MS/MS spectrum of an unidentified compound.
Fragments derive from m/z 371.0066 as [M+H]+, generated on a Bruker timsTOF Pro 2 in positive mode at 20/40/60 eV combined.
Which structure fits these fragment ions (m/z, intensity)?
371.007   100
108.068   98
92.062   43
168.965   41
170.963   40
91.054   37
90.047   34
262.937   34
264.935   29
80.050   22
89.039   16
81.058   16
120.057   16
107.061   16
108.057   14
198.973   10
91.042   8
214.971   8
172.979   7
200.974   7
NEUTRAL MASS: 369.9987
FRAGMENTS: 168.965 C7H6Br+, 108.068 C6H8N2+, 92.062 C7H8+, 91.054 C7H7+, 90.047 C7H6+
FORMULA: C14H15BrN2O3S
GROUPS: methoxy; sulfonamide; benzene ring; pyridine; aryl bromide
SMILES: COc1cc(C)c(Br)cc1S(=O)(=O)Nc1ncccc1C
NAME: 5-bromo-2-methoxy-4-methyl-N-(3-methylpyridin-2-yl)benzene-1-sulfonamide
